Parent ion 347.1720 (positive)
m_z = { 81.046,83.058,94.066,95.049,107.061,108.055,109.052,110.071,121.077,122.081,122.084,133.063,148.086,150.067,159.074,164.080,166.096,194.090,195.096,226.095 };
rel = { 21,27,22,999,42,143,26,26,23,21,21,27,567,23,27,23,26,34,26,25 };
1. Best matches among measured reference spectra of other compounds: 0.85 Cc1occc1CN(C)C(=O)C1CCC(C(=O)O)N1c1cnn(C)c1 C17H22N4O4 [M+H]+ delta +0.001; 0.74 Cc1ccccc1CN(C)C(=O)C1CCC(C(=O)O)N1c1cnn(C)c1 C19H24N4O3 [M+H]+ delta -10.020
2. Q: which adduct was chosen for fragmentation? [M+NH4]+
3. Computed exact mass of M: 329.1376
4. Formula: C17H19N3O4
5. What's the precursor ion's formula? C17H23N4O4+
6. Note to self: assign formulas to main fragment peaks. 148.086 C8H10N3+; 107.061 C6H7N2+; 95.049 C6H7O+
7. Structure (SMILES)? Cn1ccnc1C1OCCC1CNC(=O)c1ccc2c(c1)OCO2
8. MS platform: Bruker timsTOF Pro 2
9. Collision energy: 60 eV
10. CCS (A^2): 180.5
